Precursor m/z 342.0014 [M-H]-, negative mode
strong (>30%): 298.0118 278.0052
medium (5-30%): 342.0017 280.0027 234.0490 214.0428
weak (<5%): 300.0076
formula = C14H11ClFNO4S
fragments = 298.0118 C13H10ClFNO2S-, 278.0052 C13H9ClNO2S-
rdbe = 9
smiles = O=C(O)Cc1cccc(NS(=O)(=O)c2cc(Cl)ccc2F)c1
instrument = Bruker timsTOF Pro 2
collision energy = 20 eV
ccs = 170.7
